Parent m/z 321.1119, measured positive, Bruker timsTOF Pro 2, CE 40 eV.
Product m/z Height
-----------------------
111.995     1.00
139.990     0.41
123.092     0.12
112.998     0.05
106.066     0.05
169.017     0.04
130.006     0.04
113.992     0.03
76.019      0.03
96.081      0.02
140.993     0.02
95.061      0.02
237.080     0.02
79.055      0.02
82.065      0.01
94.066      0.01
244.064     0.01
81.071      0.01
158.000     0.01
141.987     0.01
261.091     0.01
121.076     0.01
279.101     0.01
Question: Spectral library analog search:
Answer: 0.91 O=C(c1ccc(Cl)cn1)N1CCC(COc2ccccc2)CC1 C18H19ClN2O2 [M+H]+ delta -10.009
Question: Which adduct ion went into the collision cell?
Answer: [M+H]+
Question: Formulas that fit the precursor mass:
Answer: C15H17ClN4O2 (+1.9 ppm), C8H19F3N6S2 (-5.8 ppm), C12H23ClF2O3S (+6.8 ppm), C8H13F5N6O2 (+8.1 ppm); 69 CHNOPSFCl formulas within 10 ppm
Question: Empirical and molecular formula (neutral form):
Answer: C15H17ClN4O2
Question: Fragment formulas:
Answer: 169.017 C7H6ClN2O+; 139.990 C6H3ClNO+; 123.092 C7H11N2+; 111.995 C5H3ClN+; 106.066 C7H8N+
Question: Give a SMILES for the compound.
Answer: Cc1nc(CC2CCCN(C(=O)c3ccc(Cl)cn3)C2)no1
Question: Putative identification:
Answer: 5-chloro-2-{3-[(5-methyl-1,2,4-oxadiazol-3-yl)methyl]piperidine-1-carbonyl}pyridine
